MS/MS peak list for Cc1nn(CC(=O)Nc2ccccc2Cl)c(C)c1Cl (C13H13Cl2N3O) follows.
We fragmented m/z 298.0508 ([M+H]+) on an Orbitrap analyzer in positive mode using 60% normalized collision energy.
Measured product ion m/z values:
major [over 30%]: [143.037 [C6H8ClN2+]]
moderate [5 to 30%]: [42.034 [C2H4N+], 48.984, 74.999, 79.054 [C6H7+], 80.049 [C5H6N+], 81.057, 95.049, 102.010, 116.026]
minor [up to 5%]: [108.068 [C6H8N2+], 140.026 [C7H7ClN+]]
